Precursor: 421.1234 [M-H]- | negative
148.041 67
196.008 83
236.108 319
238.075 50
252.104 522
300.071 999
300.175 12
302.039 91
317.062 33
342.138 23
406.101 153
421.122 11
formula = C23H22N2O4S
fragments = 406.101 C22H18N2O4S-; 300.071 C16H14NO3S-; 236.108 C16H14NO-
neutral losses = CH3 (a methyl radical) to 406.101
groups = amide; methoxy; aniline nitrogen; sulfonamide; benzene ring
smiles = c1ccccc1C1CN(C(=O)c2ccc(S(=O)(=O)Nc3ccc(OC)cc3)cc2)C1
name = N-(4-methoxyphenyl)-4-(3-phenylazetidine-1-carbonyl)benzene-1-sulfonamide
instrument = Bruker timsTOF Pro 2
collision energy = 40 eV
ccs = 209.2
